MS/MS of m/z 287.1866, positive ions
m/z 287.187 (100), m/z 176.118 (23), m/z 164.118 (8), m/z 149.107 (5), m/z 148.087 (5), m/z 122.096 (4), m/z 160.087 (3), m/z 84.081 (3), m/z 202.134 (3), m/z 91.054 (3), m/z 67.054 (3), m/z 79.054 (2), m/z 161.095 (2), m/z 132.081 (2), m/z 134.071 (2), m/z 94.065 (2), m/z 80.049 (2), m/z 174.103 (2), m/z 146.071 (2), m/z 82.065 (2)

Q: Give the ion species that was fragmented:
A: [M+H]+
Q: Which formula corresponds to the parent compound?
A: C16H22N4O
Q: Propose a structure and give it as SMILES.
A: O=C1CC2(CCN(c3ncnc4c3CCCCC4)C2)CN1
Q: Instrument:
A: Orbitrap ID-X
Q: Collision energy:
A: stepped or merged NCE 20/60/75
